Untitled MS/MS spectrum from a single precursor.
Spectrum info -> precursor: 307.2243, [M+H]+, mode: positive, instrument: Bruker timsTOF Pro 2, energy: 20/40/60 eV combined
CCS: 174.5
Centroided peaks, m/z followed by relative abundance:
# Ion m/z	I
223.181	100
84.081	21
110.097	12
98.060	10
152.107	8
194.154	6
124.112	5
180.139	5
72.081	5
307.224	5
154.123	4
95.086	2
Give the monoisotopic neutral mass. 306.2168. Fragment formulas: 223.181 C13H23N2O+; 194.154 C12H20NO+; 180.139 C11H18NO+; 152.107 C9H14NO+; 124.112 C8H14N+; 110.097 C7H12N+; 98.060 C5H8NO+; 84.081 C5H10N+. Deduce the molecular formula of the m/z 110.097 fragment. C7H12N+. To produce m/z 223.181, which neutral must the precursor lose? C2H4N4. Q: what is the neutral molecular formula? C15H26N6O. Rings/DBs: 6. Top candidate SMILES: Cn1nnnc1CN1CCCC(CC(=O)N2CCCC2)CC1.
